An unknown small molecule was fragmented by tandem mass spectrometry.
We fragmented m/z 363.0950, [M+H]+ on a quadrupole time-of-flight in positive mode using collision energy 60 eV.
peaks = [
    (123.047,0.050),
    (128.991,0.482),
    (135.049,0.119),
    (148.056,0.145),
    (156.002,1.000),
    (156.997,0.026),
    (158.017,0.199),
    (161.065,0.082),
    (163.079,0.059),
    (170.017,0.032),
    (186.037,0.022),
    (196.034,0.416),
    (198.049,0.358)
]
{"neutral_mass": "362.0867", "precursor_ion": "C15H21ClFN2O3S+", "fragments": "198.049 C10H10ClFN+; 196.034 C10H8ClFN+; 156.002 C7H4ClFN+", "formula": "C15H20ClFN2O3S", "groups": "amide, aniline nitrogen, benzene ring, pyrrolidine, aryl fluoride, aryl chloride", "smiles": "CC(C)S(=O)(=O)CC(=O)NC1CCN(c2ccc(F)c(Cl)c2)C1", "name": "N-[1-(3-chloro-4-fluorophenyl)pyrrolidin-3-yl]-2-(propane-2-sulfonyl)acetamide"}
